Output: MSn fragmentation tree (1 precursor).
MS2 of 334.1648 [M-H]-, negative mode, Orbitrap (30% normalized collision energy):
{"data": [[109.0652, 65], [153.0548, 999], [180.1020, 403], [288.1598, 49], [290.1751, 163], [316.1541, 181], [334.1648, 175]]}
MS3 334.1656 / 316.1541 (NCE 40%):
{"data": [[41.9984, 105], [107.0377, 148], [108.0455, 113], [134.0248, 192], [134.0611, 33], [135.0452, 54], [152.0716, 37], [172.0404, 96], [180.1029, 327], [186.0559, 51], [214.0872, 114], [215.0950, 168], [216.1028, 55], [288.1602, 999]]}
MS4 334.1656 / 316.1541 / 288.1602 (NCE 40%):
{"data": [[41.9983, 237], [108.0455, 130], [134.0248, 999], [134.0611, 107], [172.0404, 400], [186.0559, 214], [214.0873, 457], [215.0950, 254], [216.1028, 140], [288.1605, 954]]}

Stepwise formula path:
C18H24NO5-, minus H2O gives C18H22NO4-, minus CO gives C17H22NO3-
Q: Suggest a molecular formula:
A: C18H25NO5
Q: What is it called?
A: 2-{[3-(2-ethoxyethoxy)anilino]carbonyl}cyclohexanecarboxylic acid
Q: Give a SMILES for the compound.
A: CCOCCOc1cccc(NC(=O)C2CCCCC2C(=O)O)c1
